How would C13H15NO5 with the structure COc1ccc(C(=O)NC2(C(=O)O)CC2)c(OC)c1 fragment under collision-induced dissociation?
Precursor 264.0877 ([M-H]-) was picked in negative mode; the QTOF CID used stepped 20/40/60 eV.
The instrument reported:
mz 92.0263 | intensity 0.14 / mz 107.0497 | intensity 0.18 / mz 137.0611 | intensity 0.12 /
mz 172.0396 | intensity 0.14 / mz 173.0481 | intensity 0.24 / mz 176.0354 | intensity 0.17 /
mz 188.0710 | intensity 0.19 / mz 264.0874 | intensity 1.00
Ion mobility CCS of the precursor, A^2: 176.7
